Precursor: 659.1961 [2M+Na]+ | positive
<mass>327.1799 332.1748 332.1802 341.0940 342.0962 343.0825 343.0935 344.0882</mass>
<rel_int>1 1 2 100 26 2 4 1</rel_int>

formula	C16H18N2O3S
instrument	Bruker timsTOF Pro 2
collision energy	stepped 20/40/60 eV
ccs	256.5
